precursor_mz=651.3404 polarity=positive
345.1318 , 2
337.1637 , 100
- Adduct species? [2M+Na]+
- What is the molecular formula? C17H22N4O2
- Which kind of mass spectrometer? Bruker timsTOF Pro 2
- CE: 20 eV
- CCS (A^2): 245.5
